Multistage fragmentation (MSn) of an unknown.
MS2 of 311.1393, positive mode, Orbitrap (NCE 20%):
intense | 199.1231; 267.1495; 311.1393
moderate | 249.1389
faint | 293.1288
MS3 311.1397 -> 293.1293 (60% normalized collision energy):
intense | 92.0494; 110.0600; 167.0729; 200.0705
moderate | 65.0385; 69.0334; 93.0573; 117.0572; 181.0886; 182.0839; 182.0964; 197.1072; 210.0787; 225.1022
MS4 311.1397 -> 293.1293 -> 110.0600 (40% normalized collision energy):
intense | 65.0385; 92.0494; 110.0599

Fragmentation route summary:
C18H19N2O3+ -(H2O)-> C18H17N2O2+
1. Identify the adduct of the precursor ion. [M+H]+
2. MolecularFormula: C18H18N2O3
3. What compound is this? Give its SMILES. Cc1ccc(Cc2ccccn2)cc1NC(=O)C1(C(=O)O)CC1
